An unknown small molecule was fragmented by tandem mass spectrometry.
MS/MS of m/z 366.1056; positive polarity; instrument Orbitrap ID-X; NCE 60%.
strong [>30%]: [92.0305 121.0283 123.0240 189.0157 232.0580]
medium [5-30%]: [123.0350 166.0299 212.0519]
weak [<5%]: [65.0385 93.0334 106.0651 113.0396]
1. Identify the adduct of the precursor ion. [M+H]+
2. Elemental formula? C17H14F3N3O3
3. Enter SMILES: O=C(NCCn1cc(-c2ccco2)cn1)c1ccccc1OC(F)(F)F
